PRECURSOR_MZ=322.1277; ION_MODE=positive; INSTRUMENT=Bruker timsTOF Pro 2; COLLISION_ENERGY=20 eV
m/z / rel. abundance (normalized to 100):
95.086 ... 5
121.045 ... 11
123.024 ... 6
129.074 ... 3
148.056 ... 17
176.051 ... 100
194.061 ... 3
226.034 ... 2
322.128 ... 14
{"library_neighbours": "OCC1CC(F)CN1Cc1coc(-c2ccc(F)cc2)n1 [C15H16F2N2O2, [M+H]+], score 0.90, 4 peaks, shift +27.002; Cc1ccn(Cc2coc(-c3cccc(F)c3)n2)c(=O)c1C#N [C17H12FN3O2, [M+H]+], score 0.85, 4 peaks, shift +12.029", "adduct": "[M+H]+", "candidate_formulas": "C15H14F3N5 (+0.9 ppm), C17H20FNO2S (+1.7 ppm), C9H19N7O4S (-4.7 ppm), C9H17ClFN9O (-7.6 ppm), C14H24FNO2S2 (-8.8 ppm); 47 CHNOPSFCl formulas within 10 ppm", "formula": "C17H20FNO2S", "fragments": "176.051 C10H7FNO+; 148.056 C9H7FN+; 129.074 C7H13S+; 95.086 C7H11+", "smiles": "O=S(Cc1coc(-c2ccc(F)cc2)n1)CC1CCCCC1"}
